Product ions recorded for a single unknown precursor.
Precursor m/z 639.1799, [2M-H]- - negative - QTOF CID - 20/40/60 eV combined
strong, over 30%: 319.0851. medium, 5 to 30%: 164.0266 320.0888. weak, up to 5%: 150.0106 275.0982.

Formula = C16H17ClN2O3
Smiles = Cn1c(C(=O)N2CCC(C(=O)O)CC2)c(Cl)c2ccccc21
Name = 1-(3-chloro-1-methyl-1H-indole-2-carbonyl)piperidine-4-carboxylic acid
